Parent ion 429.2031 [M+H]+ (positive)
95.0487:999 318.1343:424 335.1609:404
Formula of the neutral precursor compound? C24H24N6O2. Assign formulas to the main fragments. 335.1609 C18H19N6O+, 318.1343 C18H16N5O+, 95.0487 C6H7O+. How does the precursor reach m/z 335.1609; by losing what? C6H6O. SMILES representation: Cc1ccc(CNC(=O)CCc2nnc3c4cc(-c5ccc(C)c(C)c5)nn4ccn23)o1. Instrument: Orbitrap ID-X. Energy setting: NCE 30.
